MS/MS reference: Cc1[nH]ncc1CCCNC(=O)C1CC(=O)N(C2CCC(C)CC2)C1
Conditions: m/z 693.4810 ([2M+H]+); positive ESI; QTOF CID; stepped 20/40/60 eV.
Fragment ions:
       idx   Peak m/z       Int.
--------------------------------
         1    347.244        100
         2    251.151         31
         3    222.125          8
         4    126.128          8
Ion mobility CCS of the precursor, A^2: 264.5
